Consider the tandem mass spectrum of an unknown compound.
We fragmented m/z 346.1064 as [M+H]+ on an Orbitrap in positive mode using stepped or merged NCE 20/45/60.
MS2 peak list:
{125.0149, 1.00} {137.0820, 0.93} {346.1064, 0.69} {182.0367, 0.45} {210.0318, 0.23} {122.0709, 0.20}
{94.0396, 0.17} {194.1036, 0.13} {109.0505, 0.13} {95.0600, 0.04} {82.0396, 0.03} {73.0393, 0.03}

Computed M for [M+H]+: 346.1064 - 1.0073 = 345.0991
Accurate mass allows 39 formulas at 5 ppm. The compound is C16H16ClN5O2 (-0.4 ppm, 11 rings plus double bonds).
Proposed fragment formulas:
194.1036 C8H12N5O+, loss of C8H5ClO
182.0367 C9H9ClNO+, loss of C7H8N4O
137.0820 C6H9N4+, loss of C10H8ClNO2
125.0149 C7H6Cl+, loss of C9H11N5O2; chlorobenzyl
109.0505 C4H5N4+, loss of C12H12ClNO2
95.0600 C5H7N2+, loss of C11H10ClN3O2
94.0396 C4H4N3+, loss of C12H13ClN2O2
Bond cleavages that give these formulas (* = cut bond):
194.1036 *NCc1nc(-c2cnn(CC)c2)no1
182.0367 *CNC(=O)Cc1ccccc1Cl
125.0149 *Cc1ccccc1Cl
95.0600 *c1cnn(CC)c1
The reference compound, CCn1cc(-c2noc(CNC(=O)Cc3ccccc3Cl)n2)cn1, has the formula C16H16ClN5O2.
